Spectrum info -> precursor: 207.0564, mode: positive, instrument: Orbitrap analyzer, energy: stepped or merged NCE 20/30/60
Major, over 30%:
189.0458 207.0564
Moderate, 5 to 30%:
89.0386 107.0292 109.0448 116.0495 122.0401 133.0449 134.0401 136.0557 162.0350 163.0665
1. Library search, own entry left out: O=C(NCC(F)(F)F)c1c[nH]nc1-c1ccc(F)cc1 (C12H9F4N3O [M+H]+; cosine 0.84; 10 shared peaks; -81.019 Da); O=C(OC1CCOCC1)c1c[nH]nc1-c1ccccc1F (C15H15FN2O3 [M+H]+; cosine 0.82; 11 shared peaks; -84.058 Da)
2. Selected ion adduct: [M+H]+
3. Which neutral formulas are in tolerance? C10H7FN2O2 (-0.2 ppm), C7H11ClF4 (+2.8 ppm), C5H10F4N2S (-4.7 ppm); 6 CHNOPSFCl formulas within 5 ppm
4. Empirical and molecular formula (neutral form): C10H7FN2O2
5. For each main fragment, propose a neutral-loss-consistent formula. 189.0458 C10H6FN2O+; 163.0665 C9H8FN2+; 109.0448 C7H6F+
6. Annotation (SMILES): O=C(O)c1cn[nH]c1-c1ccccc1F
7. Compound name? 3-(2-FLUOROPHENYL)-1H-PYRAZOLE-4-CARBOXYLIC ACID
